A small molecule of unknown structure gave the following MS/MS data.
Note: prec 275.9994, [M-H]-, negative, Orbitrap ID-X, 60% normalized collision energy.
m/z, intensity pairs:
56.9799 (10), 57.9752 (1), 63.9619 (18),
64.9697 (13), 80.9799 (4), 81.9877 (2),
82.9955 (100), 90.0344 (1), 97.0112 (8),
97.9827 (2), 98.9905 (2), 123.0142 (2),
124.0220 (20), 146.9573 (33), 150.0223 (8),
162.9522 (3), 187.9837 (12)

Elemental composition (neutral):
C9H11NO5S2
SMILES:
O=C(O)c1cc(S(=O)(=O)N2CCOCC2)cs1
